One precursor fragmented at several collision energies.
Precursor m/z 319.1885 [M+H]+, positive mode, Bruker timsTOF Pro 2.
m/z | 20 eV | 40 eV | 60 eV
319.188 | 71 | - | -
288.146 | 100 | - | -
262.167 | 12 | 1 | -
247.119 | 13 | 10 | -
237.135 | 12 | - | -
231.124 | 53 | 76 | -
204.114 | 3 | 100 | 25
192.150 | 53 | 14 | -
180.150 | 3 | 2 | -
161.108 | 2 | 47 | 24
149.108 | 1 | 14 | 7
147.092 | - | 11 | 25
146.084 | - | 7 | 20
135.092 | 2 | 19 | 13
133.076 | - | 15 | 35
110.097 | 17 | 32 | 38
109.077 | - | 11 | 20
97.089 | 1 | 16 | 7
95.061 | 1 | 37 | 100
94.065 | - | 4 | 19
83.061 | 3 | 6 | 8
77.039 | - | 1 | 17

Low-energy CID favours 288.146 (C14H18N5O2+), whereas high-energy CID favours 95.061 (C5H7N2+).
Fragments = 288.146 C14H18N5O2+; 262.167 C13H20N5O+; 247.119 C12H15N4O2+; 237.135 C11H17N4O2+; 204.114 C11H14N3O+; 192.150 C11H18N3+; 161.108 C10H13N2+; 149.108 C9H13N2+
Formula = C15H22N6O2
Smiles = Cc1nonc1C(=O)NCC1CCCN(C)C1c1ccnn1C
